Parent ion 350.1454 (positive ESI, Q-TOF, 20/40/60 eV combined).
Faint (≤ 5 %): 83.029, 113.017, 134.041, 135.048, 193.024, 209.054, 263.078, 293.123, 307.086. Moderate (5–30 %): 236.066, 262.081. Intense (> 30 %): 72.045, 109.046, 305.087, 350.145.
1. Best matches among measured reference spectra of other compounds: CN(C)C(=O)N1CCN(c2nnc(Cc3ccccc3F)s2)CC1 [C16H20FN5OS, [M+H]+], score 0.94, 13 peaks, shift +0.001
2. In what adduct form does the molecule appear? [M+H]+
3. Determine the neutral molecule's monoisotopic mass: 349.1373
4. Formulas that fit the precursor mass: C14H27Cl2F2NO2 (-1.6 ppm), C16H20FN5OS (+2.5 ppm), C9H25Cl2N7O3 (-4.2 ppm), C19H19N5S (+5.7 ppm), C10H25FN3O7P (-9.4 ppm); 62 CHNOPSFCl formulas within 10 ppm
5. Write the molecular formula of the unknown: C16H20FN5OS
6. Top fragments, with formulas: 305.087 C14H14FN4OS+; 262.081 C13H13FN3S+; 236.066 C11H11FN3S+; 109.046 C7H6F+; 72.045 C3H6NO+
7. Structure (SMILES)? CN(C)C(=O)N1CCN(c2nnc(Cc3ccc(F)cc3)s2)CC1
